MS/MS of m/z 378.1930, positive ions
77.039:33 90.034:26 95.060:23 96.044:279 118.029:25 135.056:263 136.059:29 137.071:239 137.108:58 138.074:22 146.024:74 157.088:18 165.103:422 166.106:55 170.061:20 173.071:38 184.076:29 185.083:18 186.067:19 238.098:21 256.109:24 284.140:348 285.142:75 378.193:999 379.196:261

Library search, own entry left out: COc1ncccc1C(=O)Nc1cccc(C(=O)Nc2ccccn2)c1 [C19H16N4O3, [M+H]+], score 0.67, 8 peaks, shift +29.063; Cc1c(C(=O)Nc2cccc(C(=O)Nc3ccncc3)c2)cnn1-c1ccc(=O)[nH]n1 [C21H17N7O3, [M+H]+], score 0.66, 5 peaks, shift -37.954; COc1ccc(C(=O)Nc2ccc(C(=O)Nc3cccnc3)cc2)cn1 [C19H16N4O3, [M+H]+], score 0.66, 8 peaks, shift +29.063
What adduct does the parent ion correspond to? [M+H]+
Exact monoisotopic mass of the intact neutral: 377.1852
Molecular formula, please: C21H23N5O2
Exercise: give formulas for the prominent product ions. 284.140 C16H18N3O2+; 165.103 C9H13N2O+; 146.024 C8H4NO2+; 137.108 C8H13N2+; 137.071 C7H9N2O+; 135.056 C7H7N2O+; 77.039 C6H5+
Class-specific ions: 77.039 = phenyl
Identify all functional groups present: amide, benzene ring, pyridine, pyrazole
Structure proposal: CCn1nc(C(C)C)cc1C(=O)Nc1cccc(C(=O)Nc2ccncc2)c1
Which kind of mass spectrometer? Bruker timsTOF Pro 2
Energy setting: 20/40/60 eV combined
CCS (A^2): 210.8
